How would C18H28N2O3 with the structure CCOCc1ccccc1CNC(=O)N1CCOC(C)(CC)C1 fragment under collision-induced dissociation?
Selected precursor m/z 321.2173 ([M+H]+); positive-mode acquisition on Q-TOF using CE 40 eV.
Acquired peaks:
|peak|Product m/z|intensity|
|:---|:---|:---|
|1|69.0708|0.080|
|2|70.0298|0.934|
|3|77.0395|0.054|
|4|79.0550|0.038|
|5|87.0815|1.000|
|6|88.0402|0.560|
|7|91.0551|0.083|
|8|100.0400|0.114|
|9|100.0766|0.041|
|10|103.0547|0.057|
|11|105.0706|0.843|
|12|114.0920|0.043|
|13|118.0659|0.150|
|14|119.0501|0.080|
|15|120.0814|0.129|
|16|128.1080|0.126|
|17|130.1233|0.253|
|18|146.0607|0.548|
|19|156.1026|0.401|
|20|275.1763|0.038|
